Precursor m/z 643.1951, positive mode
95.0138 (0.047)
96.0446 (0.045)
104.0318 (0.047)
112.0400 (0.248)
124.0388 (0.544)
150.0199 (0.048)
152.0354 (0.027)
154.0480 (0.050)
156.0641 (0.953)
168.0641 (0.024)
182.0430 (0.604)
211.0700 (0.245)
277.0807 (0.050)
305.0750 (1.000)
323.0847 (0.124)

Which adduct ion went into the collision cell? [2M+H]+. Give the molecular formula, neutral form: C12H14F3N3O4. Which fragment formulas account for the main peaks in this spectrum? 211.0700 C7H10F3N2O2+; 182.0430 C6H7F3NO2+; 156.0641 C5H9F3NO+; 154.0480 C5H7F3NO+; 124.0388 C6H6NO2+. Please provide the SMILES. COC1(C(F)(F)F)CN(C(=O)NCc2ccc(C(N)=O)o2)C1. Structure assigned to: N-[(5-carbamoylfuran-2-yl)methyl]-3-methoxy-3-(trifluoromethyl)azetidine-1-carboxamide. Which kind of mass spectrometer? Bruker timsTOF Pro 2. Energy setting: 60 eV. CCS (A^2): 222.3.
